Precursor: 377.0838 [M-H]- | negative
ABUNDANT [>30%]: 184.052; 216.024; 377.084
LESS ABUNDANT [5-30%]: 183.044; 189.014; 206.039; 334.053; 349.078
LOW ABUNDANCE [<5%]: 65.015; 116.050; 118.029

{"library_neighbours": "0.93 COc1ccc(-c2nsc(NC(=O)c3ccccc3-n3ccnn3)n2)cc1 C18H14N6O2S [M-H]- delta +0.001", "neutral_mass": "378.0899", "formula": "C18H14N6O2S", "groups": "amide; methoxy; benzene ring", "smiles": "COc1cccc(-c2nsc(NC(=O)c3ccccc3-n3ccnn3)n2)c1", "instrument": "Bruker timsTOF Pro 2", "collision_energy": "20/40/60 eV combined", "ccs": "192.8"}
